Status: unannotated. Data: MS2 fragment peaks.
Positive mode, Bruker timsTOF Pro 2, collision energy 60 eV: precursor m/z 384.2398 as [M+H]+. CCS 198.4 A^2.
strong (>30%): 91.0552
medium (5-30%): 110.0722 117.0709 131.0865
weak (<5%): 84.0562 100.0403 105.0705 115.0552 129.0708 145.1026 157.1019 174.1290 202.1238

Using [M+H]+, the arithmetic 384.2398 - 1.0073 gives 383.2325 Da for M.
Formula: C21H29N5O2, +1.0 ppm, RDBE 10 (one of 34 candidates at 10 ppm).
Explained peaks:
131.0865 C10H11+, loss of C11H19N5O2
129.0708 C10H9+, loss of C11H21N5O2
117.0709 C9H9+, loss of C12H21N5O2
115.0552 C9H7+, loss of C12H23N5O2
110.0722 C5H8N3+, loss of C16H22N2O2
105.0705 C8H9+, loss of C13H21N5O2
91.0552 C7H7+, loss of C14H23N5O2; benzyl/tropylium
Cleaved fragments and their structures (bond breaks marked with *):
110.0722 *CC(*)c1nncn1C
105.0705 *C(*)Cc1ccccc1
91.0552 *Cc1ccccc1
Annotated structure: 4-benzyl-1-[(2S,4R)-4-methoxy-2-(4-methyl-4H-1,2,4-triazol-3-yl)pyrrolidine-1-carbonyl]piperidine (C21H29N5O2), COC1CC(c2nncn2C)N(C(=O)N2CCC(Cc3ccccc3)CC2)C1
